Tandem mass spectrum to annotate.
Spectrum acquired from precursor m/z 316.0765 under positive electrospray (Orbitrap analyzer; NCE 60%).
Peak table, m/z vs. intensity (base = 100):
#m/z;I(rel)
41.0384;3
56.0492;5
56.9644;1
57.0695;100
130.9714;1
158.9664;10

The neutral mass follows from [M+H]+ as 316.0765 - 1.0073 = 315.0692 Da.
Formula: C14H18ClNO3S, -1.2 ppm, RDBE 6 (one of 31 candidates at 5 ppm).
What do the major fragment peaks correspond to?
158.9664 C6H4ClOS+, loss of C8H15NO2
57.0695 C4H9+, loss of C10H10ClNO3S; butyl cation
56.0492 C3H6N+, loss of C11H13ClO3S
41.0384 C3H5+, loss of C11H14ClNO3S
Possible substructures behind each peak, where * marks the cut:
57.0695 *C(C)(C)C
56.0492 *C1CN(*)C1
The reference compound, CC(C)(C)C(=O)N1CC(S(=O)(=O)c2ccc(Cl)cc2)C1, has the formula C14H18ClNO3S.
